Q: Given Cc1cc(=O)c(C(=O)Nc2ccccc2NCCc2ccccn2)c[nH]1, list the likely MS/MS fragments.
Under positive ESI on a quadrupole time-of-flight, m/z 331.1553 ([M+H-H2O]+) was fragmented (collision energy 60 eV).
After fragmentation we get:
+++, above 30% of base peak at m/z 78.0339 [C5H4N+],106.0660 [C7H8N+].
+, below 5% at m/z 66.0472,79.0542 [C6H7+],81.0696,92.0484,98.0973,135.0549,143.0629 [C9H7N2+],152.0520,160.0787,184.0844,184.0911.
